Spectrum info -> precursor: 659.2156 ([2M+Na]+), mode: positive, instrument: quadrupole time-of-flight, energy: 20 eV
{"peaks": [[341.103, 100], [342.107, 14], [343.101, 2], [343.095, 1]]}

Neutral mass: 318.1135. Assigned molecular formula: C17H19ClN2O2.
